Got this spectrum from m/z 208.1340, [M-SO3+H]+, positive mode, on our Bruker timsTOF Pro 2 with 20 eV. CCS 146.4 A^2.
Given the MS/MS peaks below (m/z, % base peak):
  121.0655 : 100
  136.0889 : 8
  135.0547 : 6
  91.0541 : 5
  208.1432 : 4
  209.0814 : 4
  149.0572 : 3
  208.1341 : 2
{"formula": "C12H17NO5S", "smiles": "Cc1cc(C(=O)O)ccc1NS(=O)(=O)CC(C)OC", "name": "4-(2-methoxypropanesulfonamido)-3-methylbenzoic acid"}
